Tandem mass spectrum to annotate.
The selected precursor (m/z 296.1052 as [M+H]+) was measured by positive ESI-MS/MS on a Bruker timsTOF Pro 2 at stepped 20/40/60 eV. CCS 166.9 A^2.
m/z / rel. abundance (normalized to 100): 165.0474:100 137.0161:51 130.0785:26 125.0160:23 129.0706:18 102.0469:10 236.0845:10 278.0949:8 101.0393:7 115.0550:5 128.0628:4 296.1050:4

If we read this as [M+H]+, the neutral should be 296.1052 - 1.0073 = 295.0979 Da.
Accurate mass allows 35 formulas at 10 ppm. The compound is C15H18ClNO3 (+1.4 ppm, 7 rings plus double bonds).
Proposed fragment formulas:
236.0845 C13H15ClNO+, loss of acetic acid (C2H4O2)
165.0474 C10H10Cl+, loss of C5H9NO3
137.0161 C8H6Cl+, loss of C7H13NO3
130.0785 C10H10+, loss of C5H9ClNO3
129.0706 C10H9+, loss of C5H10ClNO3
125.0160 C7H6Cl+, loss of C8H13NO3; chlorobenzyl
102.0469 C8H6+, loss of C7H13ClNO3
Fragment-to-structure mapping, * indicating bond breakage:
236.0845 *C(C)NC(=O)C1(c2ccc(Cl)cc2)CCC1
165.0474 *C1(c2ccc(Cl)cc2)CCC1
130.0785 *c1ccc(C2(*)CCC2)cc1
129.0706 *c1ccc(C2(*)CCC2)cc1
Thus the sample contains 3-{[1-(4-chlorophenyl)cyclobutyl]formamido}butanoic acid (C15H18ClNO3), drawn as c1cc(C2(C(=O)NC(C)CC(=O)O)CCC2)ccc1Cl.
